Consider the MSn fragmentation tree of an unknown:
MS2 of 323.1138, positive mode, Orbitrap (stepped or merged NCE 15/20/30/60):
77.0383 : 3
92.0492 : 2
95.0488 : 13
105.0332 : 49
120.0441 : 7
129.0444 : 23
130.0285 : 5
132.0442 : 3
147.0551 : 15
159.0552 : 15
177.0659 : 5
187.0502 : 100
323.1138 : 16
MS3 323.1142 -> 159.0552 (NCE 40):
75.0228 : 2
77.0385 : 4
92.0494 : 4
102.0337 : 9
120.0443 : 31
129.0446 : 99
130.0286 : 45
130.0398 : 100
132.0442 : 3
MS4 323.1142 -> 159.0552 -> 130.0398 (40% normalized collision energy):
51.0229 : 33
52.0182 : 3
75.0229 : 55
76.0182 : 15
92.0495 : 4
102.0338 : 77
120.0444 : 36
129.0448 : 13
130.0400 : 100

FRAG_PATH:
C17H15N4O3+ -(C8H8N2O2)-> C9H7N2O+
Adduct: [M+H]+
Formula: C17H14N4O3
Smiles: O=C(Cn1cnc2ccccc2c1=O)NNC(=O)c1ccccc1
